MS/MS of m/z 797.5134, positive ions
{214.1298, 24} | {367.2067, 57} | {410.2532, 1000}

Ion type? [2M+Na]+. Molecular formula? C21H33N5O2. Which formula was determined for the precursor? C42H66N10NaO4+. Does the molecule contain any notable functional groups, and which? amide, methoxy, tertiary amine, pyrrolidine, pyrimidine. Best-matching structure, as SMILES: COC(C)(C)CC(=O)N1CC2(CN(C)CC2c2ccnc(N3CCCC3)n2)C1. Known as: 3-methoxy-3-methyl-1-{6-methyl-8-[2-(pyrrolidin-1-yl)pyrimidin-4-yl]-2,6-diazaspiro[3.4]octan-2-yl}butan-1-one. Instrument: Bruker timsTOF Pro 2. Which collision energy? 20/40/60 eV combined. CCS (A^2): 293.8.
